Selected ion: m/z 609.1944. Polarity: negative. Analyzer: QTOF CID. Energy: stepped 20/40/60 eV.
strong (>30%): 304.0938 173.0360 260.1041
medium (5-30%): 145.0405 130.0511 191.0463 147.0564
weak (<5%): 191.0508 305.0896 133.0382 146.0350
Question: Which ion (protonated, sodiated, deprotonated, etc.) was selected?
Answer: [2M-H]-
Question: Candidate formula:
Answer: C14H15N3O5
Question: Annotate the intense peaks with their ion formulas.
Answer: 304.0938 C14H14N3O5-; 260.1041 C13H14N3O3-; 173.0360 C9H5N2O2-; 147.0564 C8H7N2O-; 145.0405 C8H5N2O-; 130.0511 C5H8NO3-
Question: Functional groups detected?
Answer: carboxylic acid; amide; benzene ring; morpholine; imidazole
Question: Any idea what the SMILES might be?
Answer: O=C(O)C1COCCN1C(=O)Cn1c(=O)[nH]c2ccccc21
